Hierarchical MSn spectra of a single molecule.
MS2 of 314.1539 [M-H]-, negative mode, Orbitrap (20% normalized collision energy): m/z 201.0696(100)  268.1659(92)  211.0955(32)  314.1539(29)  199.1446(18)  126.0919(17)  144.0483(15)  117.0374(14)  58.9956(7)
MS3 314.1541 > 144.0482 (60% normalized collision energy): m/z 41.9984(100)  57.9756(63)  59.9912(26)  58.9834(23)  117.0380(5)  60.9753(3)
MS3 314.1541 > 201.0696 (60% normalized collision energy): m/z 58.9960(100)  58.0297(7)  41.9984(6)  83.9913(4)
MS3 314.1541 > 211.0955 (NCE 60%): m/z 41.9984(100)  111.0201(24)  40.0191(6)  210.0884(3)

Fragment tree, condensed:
C14H24N3O3S- -(C8H14N2O2)-> C6H10NOS-
C14H24N3O3S- -(C6H11NO)-> C8H13N2O2S-
C14H24N3O3S- -(C5H11S)-> C9H13N3O3-
Provide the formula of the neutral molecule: C14H25N3O3S
Putative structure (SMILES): N(CCCNC(C)=O)C(=O)C1CSCN1C(=O)C(C)(C)C
